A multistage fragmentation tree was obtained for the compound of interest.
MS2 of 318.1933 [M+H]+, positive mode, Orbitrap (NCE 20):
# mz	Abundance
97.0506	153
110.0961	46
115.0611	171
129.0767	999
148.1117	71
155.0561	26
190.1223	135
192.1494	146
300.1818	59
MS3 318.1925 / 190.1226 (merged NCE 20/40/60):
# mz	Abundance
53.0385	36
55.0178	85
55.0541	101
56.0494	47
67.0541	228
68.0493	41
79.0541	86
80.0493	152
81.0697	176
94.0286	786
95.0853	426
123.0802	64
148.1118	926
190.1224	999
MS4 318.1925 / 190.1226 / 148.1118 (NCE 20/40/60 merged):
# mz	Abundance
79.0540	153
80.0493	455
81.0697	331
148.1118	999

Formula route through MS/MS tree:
C16H24N5O2+, minus C4H8N4O gives C12H16NO+, minus C2H2O gives C10H14N+
Which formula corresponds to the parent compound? C16H23N5O2. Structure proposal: COCc1nc(NC(=O)CC2(n3cccc3)CCCCC2)n[nH]1.
